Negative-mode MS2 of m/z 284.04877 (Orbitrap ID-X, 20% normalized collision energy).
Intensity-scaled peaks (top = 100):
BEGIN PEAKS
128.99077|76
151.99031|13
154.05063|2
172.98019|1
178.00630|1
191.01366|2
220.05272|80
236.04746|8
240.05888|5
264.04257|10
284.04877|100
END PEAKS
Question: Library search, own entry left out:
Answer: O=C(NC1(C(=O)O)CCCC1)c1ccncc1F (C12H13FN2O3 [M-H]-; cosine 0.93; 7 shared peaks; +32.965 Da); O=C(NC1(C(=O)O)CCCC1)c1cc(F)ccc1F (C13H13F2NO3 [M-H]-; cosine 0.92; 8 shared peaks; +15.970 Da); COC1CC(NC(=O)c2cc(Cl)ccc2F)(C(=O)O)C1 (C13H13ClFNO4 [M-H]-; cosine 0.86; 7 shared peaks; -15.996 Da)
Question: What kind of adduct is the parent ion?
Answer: [M-H]-
Question: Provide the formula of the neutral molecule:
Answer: C13H13ClFNO3
Question: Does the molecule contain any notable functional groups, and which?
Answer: carboxylic acid; amide; benzene ring; aryl fluoride; aryl chloride
Question: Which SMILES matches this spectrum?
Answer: O=C(NC1(C(=O)O)CCCC1)c1cc(Cl)ccc1F
